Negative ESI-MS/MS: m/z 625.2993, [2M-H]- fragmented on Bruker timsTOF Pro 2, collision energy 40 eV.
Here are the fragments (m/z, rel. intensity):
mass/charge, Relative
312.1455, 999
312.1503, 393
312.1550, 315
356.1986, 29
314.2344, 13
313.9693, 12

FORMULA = C16H19N5O2
